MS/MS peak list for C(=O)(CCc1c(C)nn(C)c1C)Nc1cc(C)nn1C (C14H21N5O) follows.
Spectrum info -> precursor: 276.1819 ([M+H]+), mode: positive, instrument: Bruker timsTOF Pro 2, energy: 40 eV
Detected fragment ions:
low abundance (0-5%): 137.1075 [C8H13N2+]
less abundant (5-30%): 97.0638; 95.0610 [C5H7N2+]
abundant (30-100%): 123.0922 [C7H11N2+]; 112.0873 [C5H10N3+]
